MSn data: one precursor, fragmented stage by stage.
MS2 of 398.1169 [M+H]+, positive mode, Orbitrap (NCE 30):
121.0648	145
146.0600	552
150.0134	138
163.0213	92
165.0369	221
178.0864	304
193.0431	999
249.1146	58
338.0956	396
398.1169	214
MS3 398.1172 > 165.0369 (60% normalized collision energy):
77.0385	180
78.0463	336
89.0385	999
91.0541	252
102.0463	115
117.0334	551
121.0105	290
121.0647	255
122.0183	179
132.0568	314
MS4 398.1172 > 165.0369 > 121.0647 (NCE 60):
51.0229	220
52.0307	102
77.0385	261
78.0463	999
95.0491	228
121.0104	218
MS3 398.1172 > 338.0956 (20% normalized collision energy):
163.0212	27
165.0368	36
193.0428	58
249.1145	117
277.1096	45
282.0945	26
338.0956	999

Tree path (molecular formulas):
C20H20N3O4S+ -(C2H4O2)-> C18H16N3O2S+
1. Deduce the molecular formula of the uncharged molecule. C20H19N3O4S
2. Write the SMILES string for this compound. COC(=O)C(Cc1ccccc1)NC(=O)c1snnc1-c1ccc(OC)cc1
